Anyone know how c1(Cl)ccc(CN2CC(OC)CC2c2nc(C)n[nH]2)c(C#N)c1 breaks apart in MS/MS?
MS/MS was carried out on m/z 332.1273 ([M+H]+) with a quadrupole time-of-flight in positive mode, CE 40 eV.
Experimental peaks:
217.053 100 [C12H10ClN2+]
150.011 75 [C8H5ClN+]
249.079 23 [C13H14ClN2O+]
191.038 22 [C10H8ClN2+]
134.072 10 [C7H8N3+]
182.084 7 [C12H10N2+]
84.056 5 [C3H6N3+]
156.069 5 [C10H8N2+]
